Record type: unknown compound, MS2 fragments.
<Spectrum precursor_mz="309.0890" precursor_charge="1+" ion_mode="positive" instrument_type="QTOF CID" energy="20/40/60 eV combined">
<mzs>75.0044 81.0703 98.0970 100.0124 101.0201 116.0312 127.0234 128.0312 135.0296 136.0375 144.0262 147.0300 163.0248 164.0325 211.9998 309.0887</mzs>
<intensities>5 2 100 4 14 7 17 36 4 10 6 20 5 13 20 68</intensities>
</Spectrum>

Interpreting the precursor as [M+H]+ gives M = 309.0890 - 1.0073, i.e. 308.0817 Da.
Mass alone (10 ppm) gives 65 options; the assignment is C12H15F3N2O2S, error +3.5 ppm, RDBE 5.
Proposed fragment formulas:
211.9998 C6H5F3NO2S+, loss of C6H11N
128.0312 C6H4F2N+, loss of C6H12FNO2S
98.0970 C6H12N+, loss of C6H4F3NO2S
The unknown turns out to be 5-[(3,4-dimethylpyrrolidin-1-yl)sulfonyl]-2-(trifluoromethyl)pyridine; its formula is C12H15F3N2O2S and its SMILES is CC1CN(S(=O)(=O)c2ccc(C(F)(F)F)nc2)CC1C.
